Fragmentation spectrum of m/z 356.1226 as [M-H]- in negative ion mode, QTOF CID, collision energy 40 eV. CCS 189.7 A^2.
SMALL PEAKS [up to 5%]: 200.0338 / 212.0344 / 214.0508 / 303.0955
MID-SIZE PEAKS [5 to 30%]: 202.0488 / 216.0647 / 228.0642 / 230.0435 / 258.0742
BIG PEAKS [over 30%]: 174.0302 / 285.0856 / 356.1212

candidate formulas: C16H18F3N3O3 (-0.4 ppm), C14H29ClNO3PS (+1.3 ppm), C13H28ClN3O2S2 (-3.6 ppm), C14H20FN5O3S (+7.8 ppm); 77 CHNOPSFCl formulas within 10 ppm
formula: C16H18F3N3O3
precursor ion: C16H17F3N3O3-
rdbe: 8
smiles: CCc1nnc(C2CN(Cc3cc(O)cc(C(F)(F)F)c3)CCO2)o1
